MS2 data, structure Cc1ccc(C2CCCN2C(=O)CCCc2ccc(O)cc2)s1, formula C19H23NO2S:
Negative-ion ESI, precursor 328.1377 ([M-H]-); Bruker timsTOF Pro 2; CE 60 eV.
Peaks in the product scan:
> 30 % at m/z 119.0507.
5–30 % at m/z 93.0346 / 106.0422 / 109.0123 / 122.0191 / 131.0502 / 132.0574 / 133.0667 / 135.0272 / 137.0427.
≤ 5 % at m/z 96.0030 / 146.0609.
CCS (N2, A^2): 181.1
